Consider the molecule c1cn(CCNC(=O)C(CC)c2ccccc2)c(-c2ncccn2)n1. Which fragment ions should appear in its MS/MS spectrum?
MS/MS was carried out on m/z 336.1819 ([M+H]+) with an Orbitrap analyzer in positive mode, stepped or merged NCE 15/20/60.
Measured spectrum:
44.0495 3
72.0443 2
91.0541 38
119.0854 11
147.0663 100
161.0835 11
190.1225 45
336.1817 22
